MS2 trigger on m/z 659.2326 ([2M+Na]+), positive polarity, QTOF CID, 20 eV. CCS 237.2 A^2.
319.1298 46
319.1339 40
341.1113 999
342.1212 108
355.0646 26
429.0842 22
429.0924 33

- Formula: C17H14N6O
- Note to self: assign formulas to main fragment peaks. 341.1113 C17H14N6NaO+
